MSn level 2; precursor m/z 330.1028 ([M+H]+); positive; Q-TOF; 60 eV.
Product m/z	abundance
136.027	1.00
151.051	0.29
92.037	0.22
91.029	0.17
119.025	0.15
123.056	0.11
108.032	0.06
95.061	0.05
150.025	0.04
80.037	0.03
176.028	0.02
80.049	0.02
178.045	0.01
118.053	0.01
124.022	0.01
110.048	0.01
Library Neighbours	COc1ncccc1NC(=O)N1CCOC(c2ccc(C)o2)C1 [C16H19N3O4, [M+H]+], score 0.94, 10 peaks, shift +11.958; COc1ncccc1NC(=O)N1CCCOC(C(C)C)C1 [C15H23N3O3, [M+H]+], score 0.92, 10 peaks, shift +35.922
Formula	C15H15N5O2S
Fragments	151.051 C7H7N2O2+; 150.025 C7H6N2S+; 123.056 C6H7N2O+; 119.025 C6H3N2O+; 95.061 C5H7N2+; 92.037 C5H4N2+; 91.029 C5H3N2+
Rdbe	11
Smiles	COc1ncccc1NC(=O)Nc1sc2c(c1C#N)CCNC2
